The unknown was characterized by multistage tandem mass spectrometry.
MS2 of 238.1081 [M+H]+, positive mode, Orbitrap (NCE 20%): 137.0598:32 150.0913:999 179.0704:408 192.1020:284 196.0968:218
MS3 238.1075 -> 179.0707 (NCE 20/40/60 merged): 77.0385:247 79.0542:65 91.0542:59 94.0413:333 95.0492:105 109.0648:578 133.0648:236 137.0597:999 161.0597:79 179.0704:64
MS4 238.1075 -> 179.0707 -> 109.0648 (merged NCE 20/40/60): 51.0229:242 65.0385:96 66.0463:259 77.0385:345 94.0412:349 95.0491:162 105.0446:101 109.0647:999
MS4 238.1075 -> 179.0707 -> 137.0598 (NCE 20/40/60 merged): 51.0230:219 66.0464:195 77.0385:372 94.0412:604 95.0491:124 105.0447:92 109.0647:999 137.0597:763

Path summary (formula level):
C12H16NO4+ -(C2H5NO)-> C10H11O3+ -(C3H2O2)-> C7H9O+
C12H16NO4+ -(C2H5NO)-> C10H11O3+ -(C2H2O)-> C8H9O2+
formula: C12H15NO4
name: 2-acetamido-3-(4-methoxyphenyl)propanoic Acid
smiles: COc1ccc(CC(NC(C)=O)C(=O)O)cc1
